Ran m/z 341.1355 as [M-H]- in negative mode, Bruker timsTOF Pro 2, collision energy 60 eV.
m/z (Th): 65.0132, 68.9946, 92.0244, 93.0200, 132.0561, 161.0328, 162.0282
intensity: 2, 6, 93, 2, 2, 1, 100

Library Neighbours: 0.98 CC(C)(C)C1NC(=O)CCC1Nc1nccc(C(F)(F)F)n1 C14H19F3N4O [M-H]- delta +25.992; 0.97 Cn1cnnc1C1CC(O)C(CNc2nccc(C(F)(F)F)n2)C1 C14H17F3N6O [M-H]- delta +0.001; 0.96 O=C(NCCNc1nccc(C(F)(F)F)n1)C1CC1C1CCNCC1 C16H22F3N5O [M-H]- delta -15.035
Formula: C14H17F3N6O
Fragments: 162.0282 C5H3F3N3-, 92.0244 C4H2N3-, 68.9946 CF3-
Smiles: COCc1n[nH]c(C2CCCCN2c2nccc(C(F)(F)F)n2)n1
